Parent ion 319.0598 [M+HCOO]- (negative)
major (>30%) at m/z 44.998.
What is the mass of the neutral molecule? 274.0623. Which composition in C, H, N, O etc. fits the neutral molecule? C10H14N2O5S. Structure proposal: CN(C)S(=O)(=O)c1ccc(C(=O)N2CC(O)C2)o1. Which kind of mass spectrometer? Orbitrap ID-X. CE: NCE 15.
